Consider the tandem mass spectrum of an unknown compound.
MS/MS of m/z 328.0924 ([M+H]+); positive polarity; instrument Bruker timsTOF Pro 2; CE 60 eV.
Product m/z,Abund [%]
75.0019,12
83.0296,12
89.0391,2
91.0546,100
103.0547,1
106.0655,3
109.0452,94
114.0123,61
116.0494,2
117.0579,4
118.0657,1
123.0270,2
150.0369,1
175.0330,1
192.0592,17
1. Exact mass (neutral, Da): 327.0842
2. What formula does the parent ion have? C17H15FN3OS+
3. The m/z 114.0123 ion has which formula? C3H4N3S+
4. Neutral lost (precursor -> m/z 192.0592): C8H5FO
5. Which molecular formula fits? C17H14FN3OS
6. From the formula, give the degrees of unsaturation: 12
7. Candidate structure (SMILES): O=C(Cc1cccc(F)c1)Nc1nnc(Cc2ccccc2)s1
